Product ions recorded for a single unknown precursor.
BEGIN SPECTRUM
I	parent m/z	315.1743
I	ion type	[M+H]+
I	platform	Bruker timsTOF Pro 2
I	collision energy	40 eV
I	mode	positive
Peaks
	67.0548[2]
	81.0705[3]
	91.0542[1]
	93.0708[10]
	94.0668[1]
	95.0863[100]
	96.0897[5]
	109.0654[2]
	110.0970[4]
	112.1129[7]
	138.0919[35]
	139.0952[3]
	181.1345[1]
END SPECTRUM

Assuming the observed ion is [M+H]+, M is 315.1743 - 1.0073 = 314.1670 Da.
formula_candidates=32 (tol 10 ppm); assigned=C15H26N2O3S; error=+1.9 ppm; rdbe=4
Main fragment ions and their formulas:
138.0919 C8H12NO+, loss of C7H15NO2S
112.1129 C7H14N+, loss of C8H13NO3S
110.0970 C7H12N+, loss of C8H15NO3S
95.0863 C7H11+, loss of C8H16N2O3S
93.0708 C7H9+, loss of C8H18N2O3S
81.0705 C6H9+, loss of C9H18N2O3S
Annotation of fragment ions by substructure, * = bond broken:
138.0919 *C(=O)N1CC2CCCC2C1
112.1129 *N1CC2CCCC2C1
110.0970 *N1CC2CCCC2C1
95.0863 *CC1CCCC1C*
The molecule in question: N-(2-cyclobutylmethanesulfonylethyl)-octahydrocyclopenta[c]pyrrole-2-carboxamide (C15H26N2O3S), SMILES O=C(NCCS(=O)(=O)CC1CCC1)N1CC2CCCC2C1.
